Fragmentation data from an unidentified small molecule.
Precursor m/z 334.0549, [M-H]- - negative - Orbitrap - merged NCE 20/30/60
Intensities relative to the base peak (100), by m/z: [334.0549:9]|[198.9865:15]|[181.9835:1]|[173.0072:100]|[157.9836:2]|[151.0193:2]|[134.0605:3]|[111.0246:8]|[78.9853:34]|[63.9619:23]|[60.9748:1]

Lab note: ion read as [M-H]-, so M = 334.0549 + 1.0073 = 335.0622 Da.
Elemental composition C16H14FNO4S (-1.7 ppm, RDBE 10), picked from 44 formulas within 5 ppm.
Sub-formulas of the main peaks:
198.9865 C8H4FO3S-, loss of C8H9NO
134.0605 C8H8NO-, loss of C8H5FO3S
78.9853 CH3O2S-, loss of C15H10FNO2
63.9619 O2S-, loss of C16H13FNO2
Explained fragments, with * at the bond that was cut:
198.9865 *C(=O)CS(=O)(=O)c1ccc(F)cc1
134.0605 *Nc1cccc(C(C)=O)c1
78.9853 *CS(*)(=O)=O
Structure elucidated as CC(=O)c1cccc(NC(=O)CS(=O)(=O)c2ccc(F)cc2)c1; its formula is C16H14FNO4S.
